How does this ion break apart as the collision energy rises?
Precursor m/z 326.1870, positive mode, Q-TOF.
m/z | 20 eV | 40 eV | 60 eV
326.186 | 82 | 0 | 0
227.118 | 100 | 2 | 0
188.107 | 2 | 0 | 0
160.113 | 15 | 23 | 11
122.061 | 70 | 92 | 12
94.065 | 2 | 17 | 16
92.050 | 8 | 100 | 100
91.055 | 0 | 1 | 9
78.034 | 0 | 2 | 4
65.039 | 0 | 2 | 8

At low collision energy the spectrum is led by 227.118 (C14H15N2O+); at high energy, 92.050 (C6H6N+) takes over.
adduct	[M+H]+
formula	C19H23N3O2
smiles	COc1ncccc1CNC(C(=O)N1CCCC1)c1ccccc1
